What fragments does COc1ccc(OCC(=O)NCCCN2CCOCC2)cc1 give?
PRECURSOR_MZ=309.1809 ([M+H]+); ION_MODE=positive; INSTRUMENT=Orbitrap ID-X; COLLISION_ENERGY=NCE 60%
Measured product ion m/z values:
43.0415		0.07 = C2H5N+
58.0648		0.04 = C3H8N+
71.0362		0.05 = C3H5NO+
99.0675		1.00 = C5H9NO+
100.0753		0.19 = C5H10NO+
109.0644		0.05 = C7H9O+
137.0593		0.68 = C8H9O2+
